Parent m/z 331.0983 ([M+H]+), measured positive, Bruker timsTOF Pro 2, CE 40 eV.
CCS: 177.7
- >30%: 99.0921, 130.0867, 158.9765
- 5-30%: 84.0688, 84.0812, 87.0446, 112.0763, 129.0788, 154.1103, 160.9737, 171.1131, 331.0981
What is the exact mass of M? 330.0902
Write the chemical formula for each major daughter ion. 158.9765 C7H5Cl2+, 130.0867 C6H12NO2+, 99.0921 C5H11N2+
Neutral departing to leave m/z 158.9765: C8H16N2O2
Chemical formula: C15H20Cl2N2O2
Substructures: carboxylic acid, tertiary amine, benzene ring, piperazine, aryl chloride
Compound: 4-{4-[(2,3-dichlorophenyl)methyl]piperazin-1-yl}butanoic acid
Inferred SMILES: O=C(O)CCCN1CCN(Cc2cccc(Cl)c2Cl)CC1
